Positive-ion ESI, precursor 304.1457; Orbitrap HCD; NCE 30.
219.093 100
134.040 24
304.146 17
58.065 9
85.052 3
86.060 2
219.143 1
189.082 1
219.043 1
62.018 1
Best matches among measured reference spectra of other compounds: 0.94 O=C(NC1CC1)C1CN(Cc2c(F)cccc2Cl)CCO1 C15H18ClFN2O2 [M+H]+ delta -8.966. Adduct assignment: [M+H]+. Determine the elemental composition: C16H18FN3O2. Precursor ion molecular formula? C16H19FN3O2+. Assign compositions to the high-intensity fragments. 219.093 C12H12FN2O+, 134.040 C8H5FN+, 58.065 C3H8N+. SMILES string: N#Cc1ccc(CN2CCOC(C(=O)NC3CC3)C2)c(F)c1.
